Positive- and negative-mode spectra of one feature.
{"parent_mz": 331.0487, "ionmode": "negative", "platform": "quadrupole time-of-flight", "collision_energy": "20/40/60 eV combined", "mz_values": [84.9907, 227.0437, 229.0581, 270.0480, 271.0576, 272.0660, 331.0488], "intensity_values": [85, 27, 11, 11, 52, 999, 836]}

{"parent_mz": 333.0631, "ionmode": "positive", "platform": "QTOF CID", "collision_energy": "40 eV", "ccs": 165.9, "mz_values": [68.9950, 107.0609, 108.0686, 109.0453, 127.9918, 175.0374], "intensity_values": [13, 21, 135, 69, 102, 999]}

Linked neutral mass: 332.0560 from 331.0487 as [M-H]-; 332.0558 from 333.0631 as [M+H]+
formula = C12H11F3N4O2S
fragments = from the [M-H]- precursor, 84.9907 CF3O-
smiles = CN(Cc1ccc(OC(F)(F)F)cc1)C(=O)Nc1nncs1
